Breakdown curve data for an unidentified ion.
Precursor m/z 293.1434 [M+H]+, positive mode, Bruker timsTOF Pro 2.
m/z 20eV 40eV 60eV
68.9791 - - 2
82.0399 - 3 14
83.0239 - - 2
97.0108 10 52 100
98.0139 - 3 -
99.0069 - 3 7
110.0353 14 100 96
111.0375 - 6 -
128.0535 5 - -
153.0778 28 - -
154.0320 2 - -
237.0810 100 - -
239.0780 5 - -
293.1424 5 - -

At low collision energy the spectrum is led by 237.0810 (C10H13N4OS+); at high energy, 97.0108 (C5H5S+) takes over.
Peak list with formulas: 237.0810 C10H13N4OS+; 153.0778 C6H9N4O+; 110.0353 C4H4N3O+; 97.0108 C5H5S+; 82.0399 C3H4N3+. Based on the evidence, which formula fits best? C14H20N4OS. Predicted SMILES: C(=O)(Nc1cnn(C(C)(C)C)c1)N(C)Cc1cccs1. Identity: 1-(1-tert-butyl-1H-pyrazol-4-yl)-3-methyl-3-[(thiophen-2-yl)methyl]urea.
